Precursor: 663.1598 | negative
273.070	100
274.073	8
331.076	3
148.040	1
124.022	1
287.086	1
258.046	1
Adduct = [2M-H]-
Neutral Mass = 332.0831
Formula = C16H16N2O4S
Smiles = Cc1cc(OCC(=O)O)ccc1NC(=O)c1csc(C2CC2)n1
Instrument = Bruker timsTOF Pro 2
Collision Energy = 60 eV
Ccs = 240.3
